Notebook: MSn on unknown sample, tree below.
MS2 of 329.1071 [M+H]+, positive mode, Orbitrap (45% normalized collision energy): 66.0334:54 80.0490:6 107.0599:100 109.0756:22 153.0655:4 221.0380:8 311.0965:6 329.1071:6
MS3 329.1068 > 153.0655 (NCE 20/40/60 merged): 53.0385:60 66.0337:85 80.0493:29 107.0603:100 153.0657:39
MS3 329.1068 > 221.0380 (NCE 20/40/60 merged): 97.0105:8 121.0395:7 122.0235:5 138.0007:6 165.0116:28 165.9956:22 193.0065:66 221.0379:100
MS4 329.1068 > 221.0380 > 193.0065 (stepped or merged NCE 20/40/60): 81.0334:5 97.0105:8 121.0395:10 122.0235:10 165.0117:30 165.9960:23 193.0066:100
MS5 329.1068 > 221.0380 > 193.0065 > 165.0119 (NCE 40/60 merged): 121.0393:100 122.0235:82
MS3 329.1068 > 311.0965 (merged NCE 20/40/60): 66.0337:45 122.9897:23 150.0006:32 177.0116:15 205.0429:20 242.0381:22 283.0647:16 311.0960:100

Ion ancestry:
C16H17N4O2S+ -(C6H8N2)-> C10H9N2O2S+ -(C2H4)-> C8H5N2O2S+ -(CO)-> C7H5N2OS+
C16H17N4O2S+ -(H2O)-> C16H15N4OS+
Formula	C16H16N4O2S
Name	N-(6-Ethoxy-1,3-benzothiazol-2-yl)-5,6-dimethylpyrimidine-4-carboxamide
Smiles	CCOc1ccc2nc(NC(=O)c3ncnc(C)c3C)sc2c1
